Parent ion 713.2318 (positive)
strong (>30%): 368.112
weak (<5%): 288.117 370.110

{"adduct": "[2M+Na]+", "formula": "C16H21F2NO3S", "smiles": "CC(C(=O)N(Cc1c(F)cccc1F)C1CCCC1)S(C)(=O)=O", "instrument": "Bruker timsTOF Pro 2", "collision_energy": "stepped 20/40/60 eV", "ccs": "254.2"}
